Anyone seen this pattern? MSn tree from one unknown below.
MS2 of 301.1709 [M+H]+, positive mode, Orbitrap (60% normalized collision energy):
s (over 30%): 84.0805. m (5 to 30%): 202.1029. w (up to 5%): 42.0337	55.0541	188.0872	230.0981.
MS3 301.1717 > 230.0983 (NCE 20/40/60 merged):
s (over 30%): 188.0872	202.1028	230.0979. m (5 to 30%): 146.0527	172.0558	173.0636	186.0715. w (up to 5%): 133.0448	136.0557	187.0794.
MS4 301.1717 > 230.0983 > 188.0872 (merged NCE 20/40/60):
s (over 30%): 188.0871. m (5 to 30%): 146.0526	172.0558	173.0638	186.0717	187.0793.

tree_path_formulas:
C18H22FN2O+ -(C4H9N)-> C14H13FNO+ -(C2H2O)-> C12H11FN+
Formula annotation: C18H21FN2O. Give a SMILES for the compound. Cc1cc(C(=O)CN2CCCC2)c(C)n1-c1ccc(F)cc1.
